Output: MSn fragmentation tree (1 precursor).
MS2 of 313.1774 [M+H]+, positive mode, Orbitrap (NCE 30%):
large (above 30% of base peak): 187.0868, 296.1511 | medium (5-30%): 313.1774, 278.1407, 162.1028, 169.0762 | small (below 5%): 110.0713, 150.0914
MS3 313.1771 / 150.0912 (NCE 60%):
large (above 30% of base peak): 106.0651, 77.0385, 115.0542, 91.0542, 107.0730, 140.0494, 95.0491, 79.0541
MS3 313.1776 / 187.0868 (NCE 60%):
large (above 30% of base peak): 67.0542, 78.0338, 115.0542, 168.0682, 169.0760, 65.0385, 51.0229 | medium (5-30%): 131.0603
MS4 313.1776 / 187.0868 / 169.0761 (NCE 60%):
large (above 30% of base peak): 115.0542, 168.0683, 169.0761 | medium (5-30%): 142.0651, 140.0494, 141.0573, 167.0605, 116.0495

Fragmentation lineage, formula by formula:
C16H21N6O+, minus C5H10N4 gives C11H11N2O+, minus H2O gives C11H9N2+
{"formula": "C16H20N6O", "smiles": "NC(=O)c1cnccc1N1CCC(c2nnc3n2CCC3)CC1"}
